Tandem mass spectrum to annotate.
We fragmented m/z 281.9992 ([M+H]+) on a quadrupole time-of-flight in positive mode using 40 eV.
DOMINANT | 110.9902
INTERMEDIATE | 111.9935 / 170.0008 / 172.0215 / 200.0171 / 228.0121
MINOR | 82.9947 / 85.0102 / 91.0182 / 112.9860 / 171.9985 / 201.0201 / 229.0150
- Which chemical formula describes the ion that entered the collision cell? C12H9ClNO3S+
- Which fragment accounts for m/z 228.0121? C12H6NO2S+
- Which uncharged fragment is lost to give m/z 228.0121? ClH3O
- Formula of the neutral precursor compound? C12H8ClNO3S
- What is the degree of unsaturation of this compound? 9
- Detected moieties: carboxylic acid, amide, benzene ring, thiophene, aryl chloride
- What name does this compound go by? 4-chloro-3-(thiophene-2-amido)benzoic acid
- Elucidated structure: O=C(O)c1ccc(Cl)c(NC(=O)c2cccs2)c1
